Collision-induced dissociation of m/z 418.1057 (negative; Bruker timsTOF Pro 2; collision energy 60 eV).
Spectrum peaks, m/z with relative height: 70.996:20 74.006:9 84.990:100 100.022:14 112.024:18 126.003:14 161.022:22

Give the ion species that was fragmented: [M+HCOO]-. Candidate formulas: C16H18F3N3O2S (+0.8 ppm), C11H21F6N3S2 (-1.6 ppm), C18H25ClFNS2 (-7.0 ppm); 119 CHNOPSFCl formulas within 10 ppm. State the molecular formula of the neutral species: C16H18F3N3O2S. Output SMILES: Cc1nc(C)c(CNC(=O)NC(C)c2ccc(OC(F)(F)F)cc2)s1. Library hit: 3-[(2,4-dimethyl-1,3-thiazol-5-yl)methyl]-1-[(1S)-1-[4-(trifluoromethoxy)phenyl]ethyl]urea.
